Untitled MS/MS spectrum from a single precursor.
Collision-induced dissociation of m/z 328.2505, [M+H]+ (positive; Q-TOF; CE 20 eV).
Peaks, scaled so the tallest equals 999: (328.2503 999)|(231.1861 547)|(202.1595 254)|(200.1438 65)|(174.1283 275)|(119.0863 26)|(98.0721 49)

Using [M+H]+, the arithmetic 328.2505 - 1.0073 gives 327.2432 Da for M.
Candidates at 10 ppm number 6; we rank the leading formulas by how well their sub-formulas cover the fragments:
C19H29N5 +2.8 ppm, 94%
C18H34ClN3 -2.8 ppm, 0%
C18H33NO4 +6.9 ppm, 0%
The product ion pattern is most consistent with C19H29N5 (mass error +2.8 ppm, RDBE 8).
Fragments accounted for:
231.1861 C15H23N2+, loss of C4H7N3
202.1595 C14H20N+, loss of C5H10N4
200.1438 C14H18N+, loss of C5H12N4
174.1283 C12H16N+, loss of C7H14N4
98.0721 C4H8N3+, loss of C15H22N2
Bond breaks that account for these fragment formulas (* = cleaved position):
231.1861 *CNC1CCN(C(C)Cc2ccccc2)CC1
202.1595 *C1CCN(C(C)Cc2ccccc2)CC1
200.1438 *C1CCN(C(C)Cc2ccccc2)CC1
98.0721 *c1nncn1CC
Annotation: C(NC1CCN(C(C)Cc2ccccc2)CC1)c1nncn1CC, C19H29N5
